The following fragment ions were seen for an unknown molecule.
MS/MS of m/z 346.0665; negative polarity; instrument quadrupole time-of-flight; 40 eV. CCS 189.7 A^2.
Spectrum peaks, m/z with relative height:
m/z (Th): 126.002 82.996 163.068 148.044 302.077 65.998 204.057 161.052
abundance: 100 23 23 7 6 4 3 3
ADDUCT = [M-H]-
PRECURSOR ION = C16H13FN3O3S-
FORMULA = C16H14FN3O3S
RDBE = 11
GROUPS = carboxylic acid, amide, benzene ring, thiophene, imidazole, aryl fluoride
SMILES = Cn1c(CCNC(=O)c2ccc(C(=O)O)s2)nc2c(F)cccc21
